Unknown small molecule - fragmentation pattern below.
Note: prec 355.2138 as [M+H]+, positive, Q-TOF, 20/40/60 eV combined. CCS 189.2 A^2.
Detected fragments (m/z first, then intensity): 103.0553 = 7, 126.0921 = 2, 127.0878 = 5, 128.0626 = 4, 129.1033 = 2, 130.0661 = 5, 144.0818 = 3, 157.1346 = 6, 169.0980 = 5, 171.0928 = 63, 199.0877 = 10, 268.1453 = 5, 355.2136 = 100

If [M+H]+ is correct, the neutral compound is 355.2138 - 1.0073 = 354.2065 Da.
37 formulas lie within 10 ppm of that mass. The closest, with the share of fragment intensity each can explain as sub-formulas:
C20H26N4O2 +2.7 ppm, 100%
C10H24F2N10O2 +3.8 ppm, 82%
C13H23FN10O +7.0 ppm, 92%
C15H24F2N8 -7.6 ppm, 79%
Formula C20H26N4O2 matches the most product ion signal (+2.7 ppm, 10 rings plus double bonds).
Explained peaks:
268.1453 C16H18N3O+, loss of morpholine (C4H9NO)
199.0877 C12H11N2O+, loss of C8H16N2O
171.0928 C11H11N2+, loss of C9H16N2O2
169.0980 C8H13N2O2+, loss of C12H14N2
157.1346 C8H17N2O+, loss of C12H10N2O
127.0878 C6H11N2O+, loss of C14H16N2O
Identity: 2-(3-methyl-4-phenyl-1H-pyrazol-1-yl)-1-[3-(morpholin-4-yl)pyrrolidin-1-yl]ethan-1-one, C20H26N4O2, structure c1(-c2cn(CC(=O)N3CCC(N4CCOCC4)C3)nc2C)ccccc1.
